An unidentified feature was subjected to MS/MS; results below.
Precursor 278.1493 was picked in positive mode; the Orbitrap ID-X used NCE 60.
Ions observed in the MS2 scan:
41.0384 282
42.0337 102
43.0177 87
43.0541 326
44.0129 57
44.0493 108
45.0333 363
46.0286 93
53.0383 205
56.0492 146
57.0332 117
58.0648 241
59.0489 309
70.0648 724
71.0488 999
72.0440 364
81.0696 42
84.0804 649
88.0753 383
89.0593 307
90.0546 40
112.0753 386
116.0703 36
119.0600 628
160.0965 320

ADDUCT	[M+H]+
NEUTRAL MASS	277.1426
PRECURSOR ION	C14H20N3O3+
FRAGMENTS	84.0804 C5H10N+; 71.0488 C4H7O+; 70.0648 C4H8N+
FORMULA	C14H19N3O3
SMILES	CC(O)C(=O)NC(C)(CO)Cn1cnc2ccccc21
